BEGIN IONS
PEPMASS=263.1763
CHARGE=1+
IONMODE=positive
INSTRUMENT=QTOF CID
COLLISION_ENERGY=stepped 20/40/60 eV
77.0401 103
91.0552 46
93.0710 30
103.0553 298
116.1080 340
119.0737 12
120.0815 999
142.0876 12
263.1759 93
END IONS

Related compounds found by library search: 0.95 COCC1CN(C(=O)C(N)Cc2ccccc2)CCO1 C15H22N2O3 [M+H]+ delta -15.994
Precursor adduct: [M+H]+
Which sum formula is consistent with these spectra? C15H22N2O2
Can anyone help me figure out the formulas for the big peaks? 120.0815 C8H10N+, 116.1080 C6H14NO+, 103.0553 C8H7+
Which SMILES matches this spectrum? c1ccccc1CC(N)C(=O)N1CCOC(CC)C1
